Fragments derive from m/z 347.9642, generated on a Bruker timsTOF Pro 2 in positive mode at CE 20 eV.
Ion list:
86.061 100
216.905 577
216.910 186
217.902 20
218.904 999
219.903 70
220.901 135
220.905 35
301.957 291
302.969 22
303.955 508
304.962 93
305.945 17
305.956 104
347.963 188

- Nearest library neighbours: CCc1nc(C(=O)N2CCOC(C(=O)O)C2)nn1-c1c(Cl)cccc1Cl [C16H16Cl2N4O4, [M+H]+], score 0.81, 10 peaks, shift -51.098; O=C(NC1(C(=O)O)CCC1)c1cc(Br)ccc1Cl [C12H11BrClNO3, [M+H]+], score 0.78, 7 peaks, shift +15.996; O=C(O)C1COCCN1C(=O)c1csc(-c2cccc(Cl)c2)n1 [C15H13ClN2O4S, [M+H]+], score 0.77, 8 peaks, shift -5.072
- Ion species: [M+H]+
- Neutral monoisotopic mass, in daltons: 346.9560
- Which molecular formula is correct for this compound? C12H11BrClNO4
- Composition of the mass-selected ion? C12H12BrClNO4+
- Product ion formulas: 86.061 C4H8NO+
- Determine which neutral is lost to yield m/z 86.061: C8H4BrClO3
- Substructures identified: carboxylic acid, amide, benzene ring, morpholine, aryl chloride, aryl bromide
- Structure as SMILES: O=C(O)C1CN(C(=O)c2cc(Br)ccc2Cl)CCO1
